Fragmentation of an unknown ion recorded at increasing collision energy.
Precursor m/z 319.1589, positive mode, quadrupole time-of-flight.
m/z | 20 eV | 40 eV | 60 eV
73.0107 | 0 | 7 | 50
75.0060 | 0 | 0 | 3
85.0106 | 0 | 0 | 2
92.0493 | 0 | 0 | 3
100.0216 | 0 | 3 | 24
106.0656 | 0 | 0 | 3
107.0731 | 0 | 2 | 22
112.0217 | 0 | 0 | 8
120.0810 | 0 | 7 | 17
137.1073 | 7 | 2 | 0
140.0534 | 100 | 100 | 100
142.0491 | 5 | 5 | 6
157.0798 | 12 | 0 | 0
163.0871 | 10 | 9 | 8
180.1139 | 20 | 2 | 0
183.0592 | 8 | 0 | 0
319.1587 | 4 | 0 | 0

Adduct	[M+H]+
Fragments	180.1139 C9H14N3O+; 157.0798 C7H13N2S+; 140.0534 C7H10NS+; 120.0810 C8H10N+; 107.0731 C7H9N+; 100.0216 C4H6NS+
Formula	C16H22N4OS
Smiles	Cc1ccc(CCNC(=O)NC(C)(C)c2ncc(C)s2)cn1
